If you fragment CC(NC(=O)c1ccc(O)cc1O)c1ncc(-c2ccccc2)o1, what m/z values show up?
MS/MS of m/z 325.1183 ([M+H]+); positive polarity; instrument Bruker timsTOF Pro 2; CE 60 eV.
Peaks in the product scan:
mz: [172.0770, 137.0243, 130.0658, 127.0550, 117.0705, 115.0550, 109.0292, 105.0338, 103.0549, 91.0548, 81.0341, 77.0392]
i: [153, 1000, 40, 28, 588, 298, 83, 121, 27, 181, 415, 43]
ion: ["C11H10NO+", "C7H5O3+", "C9H8N+", null, null, null, "C6H5O2+", "C7H5O+", null, null, "C5H5O+", "C6H5+"]
CCS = 180.9
